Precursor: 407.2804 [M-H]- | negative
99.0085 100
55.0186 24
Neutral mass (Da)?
408.2876
Possible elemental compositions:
C20H36F4N4 (+0.2 ppm), C24H40O5 (+0.2 ppm), C18H33FN10 (+0.8 ppm), C18H41N4O4P (+2.8 ppm); 15 CHNOPSFCl formulas within 5 ppm
Molecular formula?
C24H40O5
For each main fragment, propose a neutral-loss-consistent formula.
99.0085 C4H3O3-; 55.0186 C3H3O-
Chemical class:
Diterpenoids
What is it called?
4-((5-(6-Hydroxy-5,5,8a-trimethyl-2-methylenedecahydro-1-naphthalenyl)-3-methylpentyl)oxy)-4-oxobutanoic acid
Resolved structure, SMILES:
C=C1CCC2C(C)(C)C(O)CCC2(C)C1CCC(C)CCOC(=O)CCC(=O)O
Instrument:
Orbitrap ID-X
CE:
60% (normalized)
